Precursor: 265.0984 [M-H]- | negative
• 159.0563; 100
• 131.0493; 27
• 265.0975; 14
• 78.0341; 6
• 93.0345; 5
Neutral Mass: 266.1055
Formula: C16H14N2O2
Fragments: 131.0493 C9H7O-, 78.0341 C5H4N-
Smiles: O=C(Cc1cc2ccccc2o1)NCc1ccncc1
Instrument: Bruker timsTOF Pro 2
Collision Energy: stepped 20/40/60 eV
Ccs: 160.6
